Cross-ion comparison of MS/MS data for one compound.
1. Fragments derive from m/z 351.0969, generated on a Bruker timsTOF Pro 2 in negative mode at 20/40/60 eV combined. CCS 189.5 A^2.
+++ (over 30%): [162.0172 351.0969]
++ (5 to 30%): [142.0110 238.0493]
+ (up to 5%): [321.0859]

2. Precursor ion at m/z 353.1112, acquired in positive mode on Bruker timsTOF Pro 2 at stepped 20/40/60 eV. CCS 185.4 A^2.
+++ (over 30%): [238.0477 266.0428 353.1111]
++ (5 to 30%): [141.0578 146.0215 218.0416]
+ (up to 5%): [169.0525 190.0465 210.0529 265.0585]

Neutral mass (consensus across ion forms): 352.1042 from 351.0969 as [M-H]-; 352.1039 from 353.1112 as [M+H]+
Empirical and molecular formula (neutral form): C17H15F3N2O3
Fragment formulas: from the [M-H]- precursor, 321.0859 C16H12F3N2O2-; 238.0493 C12H7F3NO-; 162.0172 C6H3F3NO-; 142.0110 C6H2F2NO-
Give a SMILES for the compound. C1(NC(=O)c2ccc(Oc3ccc(C(F)(F)F)cn3)cc2)CCOC1
